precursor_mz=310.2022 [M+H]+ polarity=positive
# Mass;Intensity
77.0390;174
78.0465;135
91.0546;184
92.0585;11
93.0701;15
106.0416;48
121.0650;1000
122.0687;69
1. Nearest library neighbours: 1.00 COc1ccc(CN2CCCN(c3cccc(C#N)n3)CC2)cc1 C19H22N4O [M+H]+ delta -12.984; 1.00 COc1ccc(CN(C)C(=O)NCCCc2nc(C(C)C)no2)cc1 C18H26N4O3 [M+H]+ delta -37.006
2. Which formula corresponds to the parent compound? C17H27NO4
3. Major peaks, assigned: 121.0650 C8H9O+; 106.0416 C7H6O+; 91.0546 C7H7+; 78.0465 C6H6+; 77.0390 C6H5+
4. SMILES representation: COc1ccc(COCC(O)CN2CC(C)OCC2C)cc1
5. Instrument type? Bruker timsTOF Pro 2
6. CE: 60 eV
7. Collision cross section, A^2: 169.2
